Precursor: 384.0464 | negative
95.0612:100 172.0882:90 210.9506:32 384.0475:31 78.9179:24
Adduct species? [M-H]-. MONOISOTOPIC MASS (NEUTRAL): 385.0538. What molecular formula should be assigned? C17H16BrN5O. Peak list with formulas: 210.9506 C7H4BrN2O-, 172.0882 C10H10N3-, 95.0612 C5H7N2-, 78.9179 Br-. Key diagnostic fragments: 78.9179 = bromide. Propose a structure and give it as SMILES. C(=O)(Nc1ccc(Br)c(C)n1)c1ccc(-n2nc(C)cc2C)nc1. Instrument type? Bruker timsTOF Pro 2. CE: 40 eV. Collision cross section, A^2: 204.6.
